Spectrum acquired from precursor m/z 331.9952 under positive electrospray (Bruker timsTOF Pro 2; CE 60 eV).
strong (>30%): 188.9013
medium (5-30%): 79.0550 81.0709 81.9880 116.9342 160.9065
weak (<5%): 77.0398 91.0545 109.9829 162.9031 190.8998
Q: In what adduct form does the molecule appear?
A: [M+H]+
Q: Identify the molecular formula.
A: C12H14BrNO3S
Q: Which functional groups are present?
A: carboxylic acid; amide; thiophene; aryl bromide
Q: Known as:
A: 3-[(4-bromothiophen-2-yl)formamido]-2-(cyclopropylmethyl)propanoic acid
Q: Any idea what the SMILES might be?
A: O=C(NCC(CC1CC1)C(=O)O)c1cc(Br)cs1
